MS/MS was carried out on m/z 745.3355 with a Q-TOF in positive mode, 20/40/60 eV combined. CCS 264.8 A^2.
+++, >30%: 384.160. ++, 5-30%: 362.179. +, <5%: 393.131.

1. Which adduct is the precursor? [2M+Na]+
2. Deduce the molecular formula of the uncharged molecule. C20H27NO3S
3. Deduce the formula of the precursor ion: C40H54N2NaO6S2+
4. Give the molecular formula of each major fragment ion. 384.160 C20H27NNaO3S+
